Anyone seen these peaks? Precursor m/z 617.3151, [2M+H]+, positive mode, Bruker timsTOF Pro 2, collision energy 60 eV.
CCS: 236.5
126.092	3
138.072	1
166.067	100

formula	C16H21FN2O3
smiles	CCN1CC(COC(=O)c2ccc(N(C)C)cc2F)CC1=O
